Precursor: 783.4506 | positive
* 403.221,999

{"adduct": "[2M+Na]+", "neutral_mass": "380.2311", "formula": "C20H32N2O5", "precursor_ion": "C40H64N4NaO10+", "instrument": "Bruker timsTOF Pro 2", "collision_energy": "40 eV", "ccs": "274.7"}
